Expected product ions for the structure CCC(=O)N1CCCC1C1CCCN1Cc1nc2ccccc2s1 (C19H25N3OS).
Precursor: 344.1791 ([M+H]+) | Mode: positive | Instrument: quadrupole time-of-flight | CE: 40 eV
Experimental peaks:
medium (5–30 %):
84.0811 [C5H10N+]; 110.0970 [C7H12N+]; 136.0222 [C7H6NS+]; 177.0491 [C9H9N2S+]
strong (> 30 %):
136.1129 [C9H14N+]; 148.0222 [C8H6NS+]; 153.1392 [C9H17N2+]; 209.1656 [C12H21N2O+]
